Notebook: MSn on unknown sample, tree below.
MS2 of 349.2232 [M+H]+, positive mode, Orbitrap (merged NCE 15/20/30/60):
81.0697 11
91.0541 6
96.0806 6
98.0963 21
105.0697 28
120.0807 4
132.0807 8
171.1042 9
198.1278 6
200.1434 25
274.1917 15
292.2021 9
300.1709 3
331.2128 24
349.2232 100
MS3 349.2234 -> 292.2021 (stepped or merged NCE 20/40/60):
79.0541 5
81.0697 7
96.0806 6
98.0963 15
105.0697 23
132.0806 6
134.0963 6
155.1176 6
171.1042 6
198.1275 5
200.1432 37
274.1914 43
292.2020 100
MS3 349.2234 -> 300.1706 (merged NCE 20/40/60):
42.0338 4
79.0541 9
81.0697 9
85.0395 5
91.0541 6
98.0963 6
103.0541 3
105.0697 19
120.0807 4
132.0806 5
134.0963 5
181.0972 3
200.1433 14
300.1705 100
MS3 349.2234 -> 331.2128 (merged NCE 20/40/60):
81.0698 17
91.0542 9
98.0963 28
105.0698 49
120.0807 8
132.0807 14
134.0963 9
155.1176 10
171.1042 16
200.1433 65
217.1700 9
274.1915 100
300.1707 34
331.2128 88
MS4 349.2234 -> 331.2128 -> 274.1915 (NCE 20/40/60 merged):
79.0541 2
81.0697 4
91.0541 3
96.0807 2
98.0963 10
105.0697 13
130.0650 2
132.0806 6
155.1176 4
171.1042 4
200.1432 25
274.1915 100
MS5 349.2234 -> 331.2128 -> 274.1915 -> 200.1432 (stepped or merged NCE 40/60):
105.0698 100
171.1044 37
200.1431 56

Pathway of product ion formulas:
C18H29N4O3+ -(C2H3NO)-> C16H26N3O2+
C18H29N4O3+ -(CH7NO)-> C17H22N3O2+
C18H29N4O3+ -(H2O)-> C18H27N4O2+ -(C2H3NO)-> C16H24N3O+ -(C2H6N2O)-> C14H18N+
1. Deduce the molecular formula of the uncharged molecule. C18H28N4O3
2. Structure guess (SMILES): CNC(=O)NCC(=O)NCC1CCN(CC(O)c2ccccc2)CC1
